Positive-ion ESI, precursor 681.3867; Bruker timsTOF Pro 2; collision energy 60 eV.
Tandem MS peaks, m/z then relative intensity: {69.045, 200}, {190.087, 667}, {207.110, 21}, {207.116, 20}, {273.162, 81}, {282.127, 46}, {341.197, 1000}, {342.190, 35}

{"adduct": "[2M+H]+", "formula": "C19H24N4O2", "precursor_ion": "C38H49N8O4+", "fragments": "341.197 C19H25N4O2+; 190.087 C11H12NO2+; 69.045 C3H5N2+", "rdbe": "10", "smiles": "CCN(C)C(=O)c1cccc(C(=O)NC2CCCC2n2ccnc2)c1"}
